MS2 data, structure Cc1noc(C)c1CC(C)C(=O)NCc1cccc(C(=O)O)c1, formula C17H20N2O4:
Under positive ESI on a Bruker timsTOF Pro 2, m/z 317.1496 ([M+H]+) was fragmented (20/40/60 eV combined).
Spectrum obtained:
strong (>30%): 299.140 [C17H19N2O3+]
medium (5-30%): 77.039 [C6H5+] 107.050 [C7H7O+] 110.060 [C6H8NO+] 134.060 [C8H8NO+] 135.045 [C8H7O2+] 136.076 [C8H10NO+] 138.092 [C8H12NO+] 144.081 [C10H10N+]
weak (<5%): 79.054 [C6H7+] 91.054 [C7H7+] 317.151 [C17H21N2O4+]
